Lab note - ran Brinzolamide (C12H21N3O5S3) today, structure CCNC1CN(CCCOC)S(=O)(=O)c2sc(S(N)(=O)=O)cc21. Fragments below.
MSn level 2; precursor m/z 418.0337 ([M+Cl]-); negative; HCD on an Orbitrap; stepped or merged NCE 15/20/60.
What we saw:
DOMINANT (above 30% of base peak): 77.965 382.055 | MINOR (below 5%): 80.980 154.033 217.010
